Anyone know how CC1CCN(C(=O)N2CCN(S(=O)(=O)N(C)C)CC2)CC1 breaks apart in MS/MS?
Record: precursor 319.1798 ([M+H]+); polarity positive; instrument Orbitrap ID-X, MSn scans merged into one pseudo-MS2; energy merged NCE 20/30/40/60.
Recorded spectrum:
strong (>30%): 55.0541 126.0910
medium (5-30%): 83.0853 274.1222 56.0130 319.1797 41.0386
weak (<5%): 84.0806 53.0385 180.9839 69.0697 72.0440 97.0646 263.1135
